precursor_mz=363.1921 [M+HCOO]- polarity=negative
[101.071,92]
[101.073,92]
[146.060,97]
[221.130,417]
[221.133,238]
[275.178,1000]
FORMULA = C18H26N2O3
FRAGMENTS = 275.178 C16H23N2O2-, 221.130 C12H17N2O2-, 146.060 C9H8NO-, 101.073 C4H9N2O-, 101.071 C4H9N2O-
SMILES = C(C)(C)(NC(C)=O)C(=O)NCc1ccc(C)cc1OCC1CC1
INSTRUMENT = Bruker timsTOF Pro 2
COLLISION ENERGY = 40 eV
CCS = 187.5
